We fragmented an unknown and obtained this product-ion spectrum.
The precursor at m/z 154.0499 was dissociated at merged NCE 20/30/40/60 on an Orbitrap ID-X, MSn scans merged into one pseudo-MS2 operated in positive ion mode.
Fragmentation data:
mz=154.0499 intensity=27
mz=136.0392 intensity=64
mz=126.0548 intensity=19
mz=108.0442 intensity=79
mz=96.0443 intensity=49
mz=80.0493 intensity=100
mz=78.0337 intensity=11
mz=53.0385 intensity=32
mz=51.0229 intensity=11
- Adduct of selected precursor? [M+H]+
- Formula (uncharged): C7H7NO3
- Candidate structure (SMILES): O=C(O)Cn1ccccc1=O
